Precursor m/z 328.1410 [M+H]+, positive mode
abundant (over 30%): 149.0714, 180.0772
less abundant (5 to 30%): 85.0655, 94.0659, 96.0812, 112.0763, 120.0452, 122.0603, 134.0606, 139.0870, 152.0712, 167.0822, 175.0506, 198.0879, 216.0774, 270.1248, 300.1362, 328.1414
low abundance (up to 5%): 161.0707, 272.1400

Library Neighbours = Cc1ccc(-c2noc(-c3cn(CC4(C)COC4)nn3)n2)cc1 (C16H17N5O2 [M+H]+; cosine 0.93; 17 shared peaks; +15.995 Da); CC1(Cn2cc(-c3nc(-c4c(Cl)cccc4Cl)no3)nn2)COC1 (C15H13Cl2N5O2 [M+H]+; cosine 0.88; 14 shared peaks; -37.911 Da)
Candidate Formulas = C16H17N5O3 (+1.8 ppm), C12H22FNO8 (+2.4 ppm), C12H25NO7S (-4.4 ppm), C14H14FN9 (-5.8 ppm); 40 CHNOPSFCl formulas within 10 ppm
Formula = C16H17N5O3
Smiles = COc1ccccc1-c1noc(-c2cn(CC3(C)COC3)nn2)n1
Instrument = Bruker timsTOF Pro 2
Collision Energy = 20 eV
Ccs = 179.4
